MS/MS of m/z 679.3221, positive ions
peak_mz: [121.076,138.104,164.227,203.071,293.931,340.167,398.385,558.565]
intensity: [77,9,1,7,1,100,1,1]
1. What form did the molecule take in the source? [2M+H]+
2. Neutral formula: C19H21N3O3
3. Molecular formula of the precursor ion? C38H43N6O6+
4. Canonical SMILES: O=C(NC1CCc2cn[nH]c2C1)C1CC1c1ccc2c(c1)OCCO2
5. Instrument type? Bruker timsTOF Pro 2
6. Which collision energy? 40 eV
7. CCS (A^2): 234.7
